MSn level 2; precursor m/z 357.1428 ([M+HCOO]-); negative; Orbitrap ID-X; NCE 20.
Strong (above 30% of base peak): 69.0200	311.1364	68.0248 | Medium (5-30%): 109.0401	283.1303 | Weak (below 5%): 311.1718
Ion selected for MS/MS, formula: C15H17N8O3-
Calculated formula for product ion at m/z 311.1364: C14H15N8O-
Which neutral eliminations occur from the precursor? CH2O2 (formic acid from the adduct) to 311.1364
What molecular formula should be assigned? C14H16N8O
What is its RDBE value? 11
Structure, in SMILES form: O=C(CCCn1cnnn1)Nc1ccc(Cn2cncn2)cc1
